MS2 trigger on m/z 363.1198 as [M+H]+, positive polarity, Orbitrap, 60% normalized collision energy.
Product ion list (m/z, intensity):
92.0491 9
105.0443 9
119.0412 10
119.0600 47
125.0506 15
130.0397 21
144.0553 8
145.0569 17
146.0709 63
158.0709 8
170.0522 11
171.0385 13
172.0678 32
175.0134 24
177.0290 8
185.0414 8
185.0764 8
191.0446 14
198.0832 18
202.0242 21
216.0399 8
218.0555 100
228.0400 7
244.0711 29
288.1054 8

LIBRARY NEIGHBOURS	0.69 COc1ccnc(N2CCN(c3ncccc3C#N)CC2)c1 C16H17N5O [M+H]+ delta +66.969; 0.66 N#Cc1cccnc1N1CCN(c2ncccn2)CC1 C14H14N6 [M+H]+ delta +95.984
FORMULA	C16H16F2N6S
RDBE	11
SMILES	CSc1nc(C(F)F)cc(N2CCN(c3ccc(C#N)nc3)CC2)n1
